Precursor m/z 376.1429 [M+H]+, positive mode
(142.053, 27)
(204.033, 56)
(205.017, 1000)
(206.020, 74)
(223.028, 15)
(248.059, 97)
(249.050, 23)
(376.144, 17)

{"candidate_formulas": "C19H22ClN3O3 (+1.7 ppm), C17H27ClNO4P (-2.7 ppm), C9H20ClF2N9O3 (+2.8 ppm), C11H26ClN5O5S (+3.5 ppm), C16H26ClN3O3S (-7.2 ppm); 98 CHNOPSFCl formulas within 10 ppm", "formula": "C19H22ClN3O3", "smiles": "O=C(c1ccn(-c2ccccc2Cl)n1)N1CCOCC2(CCOCC2)C1", "instrument": "Bruker timsTOF Pro 2", "collision_energy": "40 eV", "ccs": "187.4"}
